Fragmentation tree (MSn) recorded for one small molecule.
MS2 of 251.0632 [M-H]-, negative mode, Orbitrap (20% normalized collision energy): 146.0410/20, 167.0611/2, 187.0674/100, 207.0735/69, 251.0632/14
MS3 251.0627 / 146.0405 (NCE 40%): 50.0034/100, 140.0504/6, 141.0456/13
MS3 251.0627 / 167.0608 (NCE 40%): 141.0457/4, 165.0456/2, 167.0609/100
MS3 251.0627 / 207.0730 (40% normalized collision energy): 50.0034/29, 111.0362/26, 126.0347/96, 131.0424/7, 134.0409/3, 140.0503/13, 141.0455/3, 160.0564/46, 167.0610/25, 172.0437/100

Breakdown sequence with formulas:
C12H9F2N2O2-, minus CH2F2O2 gives C11H7N2-
C12H9F2N2O2-, minus CO2 gives C11H9F2N2-
{"formula": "C12H10F2N2O2", "name": "5-(difluoromethyl)-3-methyl-1-phenyl-1H-pyrazole-4-carboxylic acid", "smiles": "Cc1nn(-c2ccccc2)c(C(F)F)c1C(=O)O"}
